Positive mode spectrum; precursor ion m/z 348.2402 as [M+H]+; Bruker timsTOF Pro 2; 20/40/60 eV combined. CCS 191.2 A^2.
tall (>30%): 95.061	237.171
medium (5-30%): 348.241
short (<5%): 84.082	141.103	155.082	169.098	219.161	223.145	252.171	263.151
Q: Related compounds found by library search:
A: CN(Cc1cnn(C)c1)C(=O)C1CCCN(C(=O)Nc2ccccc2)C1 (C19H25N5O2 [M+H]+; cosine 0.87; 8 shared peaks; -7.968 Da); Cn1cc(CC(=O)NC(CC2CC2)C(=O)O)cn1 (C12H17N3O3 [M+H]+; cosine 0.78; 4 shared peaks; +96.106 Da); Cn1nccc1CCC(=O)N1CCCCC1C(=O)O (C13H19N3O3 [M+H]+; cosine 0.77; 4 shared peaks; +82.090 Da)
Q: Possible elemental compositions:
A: C18H29N5O2 (+2.3 ppm), C13H30ClN9 (+4.8 ppm), C13H29F4N5O (+6.0 ppm), C15H30F5N3 (-8.8 ppm), C23H29N3 (-9.3 ppm); 13 CHNOPSFCl formulas within 10 ppm
Q: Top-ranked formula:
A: C18H29N5O2
Q: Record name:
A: N1-cyclopentyl-N3-methyl-N3-[(1-methyl-1H-pyrazol-4-yl)methyl]piperidine-1,3-dicarboxamide
Q: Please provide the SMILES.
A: CN(Cc1cnn(C)c1)C(=O)C1CCCN(C(=O)NC2CCCC2)C1
